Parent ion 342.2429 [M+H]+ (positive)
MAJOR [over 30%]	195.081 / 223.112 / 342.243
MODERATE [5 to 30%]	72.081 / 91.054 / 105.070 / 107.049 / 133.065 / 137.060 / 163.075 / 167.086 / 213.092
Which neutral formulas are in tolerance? C22H31NO2 (+0.4 ppm), C17H32ClN5 (+2.9 ppm), C12H32FN7OS (-4.9 ppm); 11 CHNOPSFCl formulas within 5 ppm
Deduce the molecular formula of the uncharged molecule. C22H31NO2
What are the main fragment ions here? 223.112 C16H15O+; 195.081 C14H11O+; 167.086 C13H11+; 133.065 C9H9O+; 91.054 C7H7+
Annotated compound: Desfesoterodine
What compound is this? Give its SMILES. CC(C)N(CCC(c1ccccc1)c1cc(CO)ccc1O)C(C)C
Instrument: Orbitrap ID-X
Energy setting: stepped or merged NCE 20/45/60
